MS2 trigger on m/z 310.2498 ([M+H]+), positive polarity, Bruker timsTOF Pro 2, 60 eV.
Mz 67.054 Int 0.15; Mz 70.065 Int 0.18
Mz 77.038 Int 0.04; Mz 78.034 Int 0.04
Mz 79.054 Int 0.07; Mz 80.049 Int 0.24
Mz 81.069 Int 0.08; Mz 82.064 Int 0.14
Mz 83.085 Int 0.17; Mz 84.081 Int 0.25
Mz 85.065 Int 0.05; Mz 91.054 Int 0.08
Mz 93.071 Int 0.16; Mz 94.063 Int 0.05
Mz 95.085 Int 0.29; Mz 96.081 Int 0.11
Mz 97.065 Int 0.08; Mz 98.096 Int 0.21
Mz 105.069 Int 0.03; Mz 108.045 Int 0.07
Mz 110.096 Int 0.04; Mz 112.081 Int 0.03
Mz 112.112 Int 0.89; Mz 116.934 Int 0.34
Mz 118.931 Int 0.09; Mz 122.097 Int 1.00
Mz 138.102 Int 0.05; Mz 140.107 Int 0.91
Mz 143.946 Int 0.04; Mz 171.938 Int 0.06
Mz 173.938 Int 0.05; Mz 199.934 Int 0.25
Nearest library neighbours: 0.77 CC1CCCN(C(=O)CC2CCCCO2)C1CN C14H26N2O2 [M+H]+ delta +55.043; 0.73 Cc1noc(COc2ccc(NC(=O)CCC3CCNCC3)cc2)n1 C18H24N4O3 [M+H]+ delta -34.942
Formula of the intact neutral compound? C17H31N3O2
Output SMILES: CC(=O)N1CCC(CCC(=O)N2CCCC(C)C2CN)CC1
